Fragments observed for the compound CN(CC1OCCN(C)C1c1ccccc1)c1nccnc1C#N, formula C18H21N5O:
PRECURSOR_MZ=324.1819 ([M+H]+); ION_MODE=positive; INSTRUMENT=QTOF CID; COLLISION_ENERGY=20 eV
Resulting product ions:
>30%	147.067 324.182
5-30%	190.123 249.114
CCS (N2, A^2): 173.1
